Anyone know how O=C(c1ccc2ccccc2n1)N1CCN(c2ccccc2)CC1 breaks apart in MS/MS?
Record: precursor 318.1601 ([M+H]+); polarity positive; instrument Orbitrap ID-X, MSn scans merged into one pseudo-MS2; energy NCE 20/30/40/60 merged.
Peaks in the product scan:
mz,intensity,formula
45.033,11,
128.049,36,C9H6N+
146.060,59,C9H8NO+
155.060,33,C10H7N2+
199.087,100,C12H11N2O+
275.118,14,C18H15N2O+
300.150,18,C20H18N3+
318.160,29,C20H20N3O+
